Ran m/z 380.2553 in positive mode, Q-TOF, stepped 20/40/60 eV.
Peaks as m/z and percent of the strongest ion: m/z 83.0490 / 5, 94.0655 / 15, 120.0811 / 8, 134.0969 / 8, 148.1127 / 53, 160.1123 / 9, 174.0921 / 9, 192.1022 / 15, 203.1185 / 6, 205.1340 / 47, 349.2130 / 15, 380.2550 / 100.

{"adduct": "[M+H]+", "neutral_mass": "379.2471", "precursor_ion": "C20H34N3O4+", "fragments": "349.2130 C19H29N2O4+, 205.1340 C12H17N2O+, 174.0921 C11H12NO+, 160.1123 C11H14N+, 148.1127 C10H14N+, 134.0969 C9H12N+, 120.0811 C8H10N+, 94.0655 C6H8N+", "neutral_losses": "CH5N (methylamine) to 349.2130", "formula": "C20H33N3O4", "rdbe": "6", "groups": "amide; alcohol; tertiary amine; piperidine", "smiles": "CNC(=O)c1ccc(C2CCCCN2CC(O)COC2CCOCC2)n1C"}
